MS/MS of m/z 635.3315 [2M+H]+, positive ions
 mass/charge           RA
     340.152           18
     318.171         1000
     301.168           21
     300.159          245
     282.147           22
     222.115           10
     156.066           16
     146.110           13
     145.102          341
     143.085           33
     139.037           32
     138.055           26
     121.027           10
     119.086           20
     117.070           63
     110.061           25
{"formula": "C18H23NO4", "fragments": "318.171 C18H24NO4+, 300.159 C18H22NO3+, 145.102 C11H13+", "groups": "amide, alcohol, benzene ring", "smiles": "c1ccccc1C1(C)CC(NC(=O)C2=CC(O)C(O)C(O)C2)C1", "instrument": "Bruker timsTOF Pro 2", "collision_energy": "20/40/60 eV combined", "ccs": "258.9"}
